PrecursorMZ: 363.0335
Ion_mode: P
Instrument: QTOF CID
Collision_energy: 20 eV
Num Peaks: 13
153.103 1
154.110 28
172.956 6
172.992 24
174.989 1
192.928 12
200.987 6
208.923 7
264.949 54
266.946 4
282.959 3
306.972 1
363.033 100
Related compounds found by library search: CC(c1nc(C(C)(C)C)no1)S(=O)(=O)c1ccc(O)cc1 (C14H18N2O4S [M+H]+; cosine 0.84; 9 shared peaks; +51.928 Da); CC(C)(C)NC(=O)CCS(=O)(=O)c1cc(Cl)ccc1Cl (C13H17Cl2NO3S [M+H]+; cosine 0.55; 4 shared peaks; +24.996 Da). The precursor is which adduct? [M+H]+. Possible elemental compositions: C14H16Cl2N2O3S (+1.0 ppm), C9H16ClN2O9P (-5.4 ppm), C15H6ClF3N6 (-8.9 ppm); 170 CHNOPSFCl formulas within 10 ppm. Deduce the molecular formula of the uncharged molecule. C14H16Cl2N2O3S. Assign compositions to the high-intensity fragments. 208.923 C6H3Cl2O2S+, 192.928 C6H3Cl2OS+, 154.110 C8H14N2O+. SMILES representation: CC(c1nc(C(C)(C)C)no1)S(=O)(=O)c1ccc(Cl)c(Cl)c1.
